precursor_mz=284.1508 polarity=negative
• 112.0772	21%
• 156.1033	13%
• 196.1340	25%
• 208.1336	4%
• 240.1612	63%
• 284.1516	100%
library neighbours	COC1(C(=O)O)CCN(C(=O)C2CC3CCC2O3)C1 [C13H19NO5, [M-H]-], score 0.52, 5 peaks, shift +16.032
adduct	[M-H]-
formula	C14H23NO5
precursor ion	C14H22NO5-
smiles	COC1(C(=O)O)CCN(C(=O)C2C(C)OC(C)C2C)C1
instrument	Bruker timsTOF Pro 2
collision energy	20/40/60 eV combined
ccs	172.1
